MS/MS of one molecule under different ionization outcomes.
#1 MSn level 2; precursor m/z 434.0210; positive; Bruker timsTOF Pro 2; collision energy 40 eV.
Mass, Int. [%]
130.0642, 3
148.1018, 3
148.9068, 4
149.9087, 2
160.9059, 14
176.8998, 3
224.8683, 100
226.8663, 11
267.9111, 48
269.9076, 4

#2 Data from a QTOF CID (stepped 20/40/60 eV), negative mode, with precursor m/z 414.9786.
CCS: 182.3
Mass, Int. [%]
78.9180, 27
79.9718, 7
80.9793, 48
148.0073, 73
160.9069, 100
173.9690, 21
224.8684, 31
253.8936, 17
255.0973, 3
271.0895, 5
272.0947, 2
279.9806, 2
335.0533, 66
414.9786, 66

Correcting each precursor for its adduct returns 415.9872 from 434.0210 as [M+NH4]+; 415.9859 from 414.9786 as [M-H]-.
{"formula": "C15H17BrN2O3S2", "fragments": "from the [M+NH4]+ precursor, 267.9111 C6H7BrNO2S2+, 224.8683 C4H2BrO2S2+, 160.9059 C4H2BrS+", "smiles": "CCc1ccccc1NC(=O)CN(C)S(=O)(=O)c1ccc(Br)s1"}
